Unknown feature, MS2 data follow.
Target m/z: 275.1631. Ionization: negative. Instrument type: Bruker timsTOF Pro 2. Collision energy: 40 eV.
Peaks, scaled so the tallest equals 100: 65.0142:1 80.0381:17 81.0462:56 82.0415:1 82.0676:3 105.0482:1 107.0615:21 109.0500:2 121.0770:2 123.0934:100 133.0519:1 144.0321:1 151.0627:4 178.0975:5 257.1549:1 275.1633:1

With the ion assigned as [M-H]-, the free molecule has mass 275.1631 + 1.0073 = 276.1704.
Only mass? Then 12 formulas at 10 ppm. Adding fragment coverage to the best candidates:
C13H20N6O +1.9 ppm, 99%
C10H21FN6O2 -2.3 ppm, 94%
C13H28N2S2 +3.6 ppm, 84%
C11H25N4O2P -4.1 ppm, 95%
C12H24N2O5 +6.7 ppm, 88%
Of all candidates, C13H20N6O explains the product ions best (+1.9 ppm, RDBE 7).
Interpretation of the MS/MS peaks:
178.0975 C9H12N3O-, loss of C4H7N3
151.0627 C6H7N4O-, loss of C7H12N2
123.0934 C7H11N2-, loss of C6H8N4O
107.0615 C6H7N2-, loss of C7H12N4O
81.0462 C4H5N2-, loss of C9H14N4O
80.0381 C4H4N2-, loss of C9H15N4O
Substructures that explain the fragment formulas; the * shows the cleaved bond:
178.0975 *CNC(=O)c1cc(CC(C)C)n[nH]1
151.0627 *C(=O)NCc1nnc(C)n1C
123.0934 *c1cc(CC(C)C)n[nH]1
81.0462 *Cc1cc(*)[nH]n1
Formula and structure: C13H20N6O; Cc1nnc(CNC(=O)c2cc(CC(C)C)n[nH]2)n1C
